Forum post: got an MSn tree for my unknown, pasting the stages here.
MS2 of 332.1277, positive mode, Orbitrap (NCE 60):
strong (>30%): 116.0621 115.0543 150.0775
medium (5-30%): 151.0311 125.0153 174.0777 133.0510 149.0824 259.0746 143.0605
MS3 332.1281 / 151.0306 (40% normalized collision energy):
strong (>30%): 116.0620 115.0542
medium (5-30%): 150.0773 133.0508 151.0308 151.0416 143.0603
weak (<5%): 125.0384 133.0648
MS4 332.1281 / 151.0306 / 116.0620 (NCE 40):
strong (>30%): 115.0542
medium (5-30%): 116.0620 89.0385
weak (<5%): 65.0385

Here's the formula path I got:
C16H19ClN5O+, minus C7H11N5O gives C9H8Cl+, minus Cl gives C9H8+
{"adduct": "[M+H]+", "formula": "C16H18ClN5O", "smiles": "COC(C)(CNc1ncnc2c1cnn2C)c1cccc(Cl)c1"}
